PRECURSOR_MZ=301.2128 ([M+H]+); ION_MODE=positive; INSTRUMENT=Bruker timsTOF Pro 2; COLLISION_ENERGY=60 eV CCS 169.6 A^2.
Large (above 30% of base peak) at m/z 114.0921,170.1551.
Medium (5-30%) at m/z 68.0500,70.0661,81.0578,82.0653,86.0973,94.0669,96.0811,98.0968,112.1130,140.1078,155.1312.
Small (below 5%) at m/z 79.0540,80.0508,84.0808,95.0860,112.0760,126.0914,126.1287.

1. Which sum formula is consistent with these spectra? C15H28N2O4
2. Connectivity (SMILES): CC1CN(C(C(=O)N(C)CCC(=O)O)C(C)C)CC(C)O1
3. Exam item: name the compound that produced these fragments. 3-[2-(2,6-dimethylmorpholin-4-yl)-N,3-dimethylbutanamido]propanoic acid
